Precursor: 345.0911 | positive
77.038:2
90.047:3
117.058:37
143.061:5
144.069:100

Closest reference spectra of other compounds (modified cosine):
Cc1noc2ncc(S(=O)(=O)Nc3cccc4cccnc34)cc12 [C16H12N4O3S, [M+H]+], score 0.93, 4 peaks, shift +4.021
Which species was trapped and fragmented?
[M+H]+
Formulas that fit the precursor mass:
C17H16N2O4S (+2.2 ppm), C14H15ClF2N4O2 (-3.9 ppm), C9H18ClF5N4S (-6.6 ppm); 102 CHNOPSFCl formulas within 10 ppm
What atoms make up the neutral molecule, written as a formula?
C17H16N2O4S
Determine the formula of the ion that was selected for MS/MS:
C17H17N2O4S+
What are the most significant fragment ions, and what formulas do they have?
144.069 C9H8N2+; 143.061 C9H7N2+
Which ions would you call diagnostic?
77.038 = phenyl
Which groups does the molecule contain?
methoxy, aniline nitrogen, sulfonamide, benzene ring, pyridine
Any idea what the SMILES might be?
COc1ccc(OC)c(S(=O)(=O)Nc2cccc3cccnc23)c1
MS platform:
Bruker timsTOF Pro 2
CE:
60 eV
CCS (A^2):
174.1
